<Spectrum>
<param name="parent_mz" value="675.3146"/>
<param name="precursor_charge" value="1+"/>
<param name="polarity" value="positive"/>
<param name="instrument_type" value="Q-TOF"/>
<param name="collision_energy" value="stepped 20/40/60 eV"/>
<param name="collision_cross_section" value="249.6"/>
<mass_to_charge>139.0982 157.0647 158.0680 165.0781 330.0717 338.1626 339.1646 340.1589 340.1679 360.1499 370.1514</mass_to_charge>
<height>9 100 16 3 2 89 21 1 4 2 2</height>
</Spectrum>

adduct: [2M+H]+
neutral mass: 337.1539
formula: C18H19N5O2
fragments: 338.1626 C18H20N5O2+, 157.0647 C11H9O+, 139.0982 C6H11N4+
groups: urea, benzene ring, furan
smiles: O=C(NCc1nnc2n1CCC2)NC(c1ccccc1)c1ccco1
